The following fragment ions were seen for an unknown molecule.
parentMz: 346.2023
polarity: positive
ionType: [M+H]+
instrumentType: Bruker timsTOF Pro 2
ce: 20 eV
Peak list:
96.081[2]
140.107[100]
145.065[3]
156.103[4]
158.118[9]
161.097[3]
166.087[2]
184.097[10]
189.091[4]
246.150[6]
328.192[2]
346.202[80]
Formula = C20H27NO4
Smiles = O=C(O)CCC1CCCN(C(=O)C2CCCOC2c2ccccc2)C1
